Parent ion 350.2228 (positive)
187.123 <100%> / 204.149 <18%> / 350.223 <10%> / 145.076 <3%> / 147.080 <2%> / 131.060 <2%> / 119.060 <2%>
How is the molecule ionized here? [M+H]+. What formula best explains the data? C22H27N3O. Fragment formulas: 204.149 C12H18N3+; 187.123 C12H15N2+; 145.076 C9H9N2+. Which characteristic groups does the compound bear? amide; benzene ring; imidazole. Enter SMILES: CC(C)CC(NC(=O)CCCc1ccccc1)c1nc2ccccc2[nH]1. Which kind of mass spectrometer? Orbitrap ID-X. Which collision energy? 30% (normalized).
